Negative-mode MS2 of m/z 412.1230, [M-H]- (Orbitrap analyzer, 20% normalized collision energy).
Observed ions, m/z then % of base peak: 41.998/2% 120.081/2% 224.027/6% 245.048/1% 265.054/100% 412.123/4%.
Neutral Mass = 413.1306
Formula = C22H21ClFN3O2
Smiles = Cc1ccc(C)c(NC(=O)N2CCc3c(c(=O)c4ccc(Cl)c(F)c4n3C)C2)c1
